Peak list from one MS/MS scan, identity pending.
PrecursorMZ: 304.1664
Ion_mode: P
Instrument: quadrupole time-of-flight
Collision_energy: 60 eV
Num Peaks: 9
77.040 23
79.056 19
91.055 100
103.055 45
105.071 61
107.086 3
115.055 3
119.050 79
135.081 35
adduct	[M+H]+
neutral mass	303.1583
precursor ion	C16H22N3O3+
fragments	119.050 C8H7O+; 105.071 C8H9+; 91.055 C7H7+
diagnostic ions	91.055 = benzyl/tropylium; 77.040 = phenyl
formula	C16H21N3O3
rdbe	8
groups	alcohol; methoxy; tertiary amine; benzene ring; pyrrolidine
smiles	COCc1ccc(CN2CC(O)CC2c2nc(C)no2)cc1
name	(3R,5R)-1-{[4-(methoxymethyl)phenyl]methyl}-5-(3-methyl-1,2,4-oxadiazol-5-yl)pyrrolidin-3-ol
